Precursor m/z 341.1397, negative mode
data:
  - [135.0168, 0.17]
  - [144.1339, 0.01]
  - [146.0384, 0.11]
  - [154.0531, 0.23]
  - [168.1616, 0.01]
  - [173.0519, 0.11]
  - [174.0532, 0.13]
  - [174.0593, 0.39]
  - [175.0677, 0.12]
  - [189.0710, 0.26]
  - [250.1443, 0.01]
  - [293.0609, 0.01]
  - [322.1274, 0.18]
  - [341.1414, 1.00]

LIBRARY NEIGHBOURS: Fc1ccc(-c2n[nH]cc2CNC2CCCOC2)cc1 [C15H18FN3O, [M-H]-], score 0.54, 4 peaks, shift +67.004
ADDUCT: [M-H]-
NEUTRAL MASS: 342.1468
CANDIDATE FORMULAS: C11H24FN4O5P (+0.4 ppm), C16H18F4N4 (+0.6 ppm), C13H20ClFN8 (-4.0 ppm), C13H19FN6O4 (+5.2 ppm), C16H23F5S (+8.5 ppm); 60 CHNOPSFCl formulas within 10 ppm
FORMULA: C16H18F4N4
FRAGMENTS: 175.0677 C10H8FN2-, 174.0593 C10H7FN2-, 154.0531 C10H6N2-
RDBE: 8
SMILES: Fc1ccc(C(NC2CCN(CC(F)(F)F)C2)c2ncc[nH]2)cc1
INSTRUMENT: Bruker timsTOF Pro 2
COLLISION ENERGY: 20/40/60 eV combined
CCS: 198.0
